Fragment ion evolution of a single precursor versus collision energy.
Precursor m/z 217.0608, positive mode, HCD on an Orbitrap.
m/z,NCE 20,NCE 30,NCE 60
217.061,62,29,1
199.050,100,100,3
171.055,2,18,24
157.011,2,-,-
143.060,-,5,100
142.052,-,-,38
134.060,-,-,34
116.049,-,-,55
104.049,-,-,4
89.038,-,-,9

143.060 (C9H7N2+) becomes the base peak at high energy, while 199.050 (C11H7N2O2+) holds that role at low energy.
adduct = [M+H]+
formula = C11H8N2O3
smiles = O=C(O)c1ccc(-c2cccnc2)[nH]c1=O
